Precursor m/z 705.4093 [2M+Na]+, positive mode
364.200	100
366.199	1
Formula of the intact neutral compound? C20H27N3O2. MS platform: Bruker timsTOF Pro 2. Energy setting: 40 eV. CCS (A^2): 262.9.
